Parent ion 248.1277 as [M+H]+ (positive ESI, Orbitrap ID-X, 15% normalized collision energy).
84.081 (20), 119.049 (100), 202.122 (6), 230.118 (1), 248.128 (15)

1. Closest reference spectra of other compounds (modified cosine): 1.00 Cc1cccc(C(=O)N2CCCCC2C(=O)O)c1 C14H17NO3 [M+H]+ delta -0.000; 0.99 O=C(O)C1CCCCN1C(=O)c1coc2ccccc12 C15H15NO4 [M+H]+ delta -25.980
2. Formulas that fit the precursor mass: C14H17NO3 (-1.7 ppm), C8H18N5O2P (+2.5 ppm), C9H17F4NO2 (+3.6 ppm), C7H14FN7O2 (+4.5 ppm); 7 CHNOPSFCl formulas within 5 ppm
3. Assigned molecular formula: C14H17NO3
4. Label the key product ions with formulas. 202.122 C13H16NO+, 119.049 C8H7O+, 84.081 C5H10N+
5. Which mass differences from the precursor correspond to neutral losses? CH2O2 (formic acid (or H2O + CO)) to 202.122
6. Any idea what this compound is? 1-(4-METHYLBENZOYL)PIPERIDINE-2-CARBOXYLIC ACID
7. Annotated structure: c1cc(C)ccc1C(=O)N1CCCCC1C(=O)O
